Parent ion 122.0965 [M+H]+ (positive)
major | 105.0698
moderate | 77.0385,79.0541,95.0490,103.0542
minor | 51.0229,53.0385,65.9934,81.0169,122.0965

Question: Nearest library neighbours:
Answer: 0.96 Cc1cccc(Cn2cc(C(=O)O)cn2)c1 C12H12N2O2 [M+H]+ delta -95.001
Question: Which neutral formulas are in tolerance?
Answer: C8H11N (+0.6 ppm)
Question: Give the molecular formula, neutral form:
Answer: C8H11N
Question: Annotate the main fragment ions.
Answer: 105.0698 C8H9+; 79.0541 C6H7+; 77.0385 C6H5+
Question: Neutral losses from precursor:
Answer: H3N (ammonia) to 105.0698
Question: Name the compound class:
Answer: Phenethylamines
Question: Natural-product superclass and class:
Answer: Alkaloids > Tyrosine alkaloids > Phenylethylamines
Question: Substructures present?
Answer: primary amine, benzene ring
Question: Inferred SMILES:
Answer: NCCc1ccccc1
Question: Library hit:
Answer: Phenethylamine
Question: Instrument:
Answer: Orbitrap ID-X
Question: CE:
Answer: stepped or merged NCE 15/20/60
